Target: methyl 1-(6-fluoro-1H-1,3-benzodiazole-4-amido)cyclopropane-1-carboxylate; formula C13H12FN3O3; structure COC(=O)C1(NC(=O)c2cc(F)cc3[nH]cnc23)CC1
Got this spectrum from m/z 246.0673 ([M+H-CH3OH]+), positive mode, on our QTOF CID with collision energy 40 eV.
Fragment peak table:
[108.024,5]
[135.036,51] "C7H4FN2+"
[149.052,2]
[162.047,10] "C8H5FN3+"
[163.031,100] "C8H4FN2O+"
[174.059,2]
[175.069,3]
Collision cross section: 151.1
